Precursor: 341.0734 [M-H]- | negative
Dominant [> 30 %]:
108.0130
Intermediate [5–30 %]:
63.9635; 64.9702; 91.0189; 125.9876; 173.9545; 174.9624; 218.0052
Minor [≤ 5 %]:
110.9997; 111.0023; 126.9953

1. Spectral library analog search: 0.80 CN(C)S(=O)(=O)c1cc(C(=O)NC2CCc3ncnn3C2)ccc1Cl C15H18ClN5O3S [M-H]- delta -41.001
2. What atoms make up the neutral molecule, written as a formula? C15H19ClN2O3S
3. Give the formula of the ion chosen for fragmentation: C15H18ClN2O3S-
4. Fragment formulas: 218.0052 C8H9ClNO2S-, 173.9545 C6H3ClO2S-, 108.0130 C2H6NO2S-
5. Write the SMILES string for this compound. CN(C)S(=O)(=O)c1cc(C(=O)NC2(C)CC=CC2)ccc1Cl
6. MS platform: Bruker timsTOF Pro 2
7. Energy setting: 40 eV
8. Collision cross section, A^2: 178.7
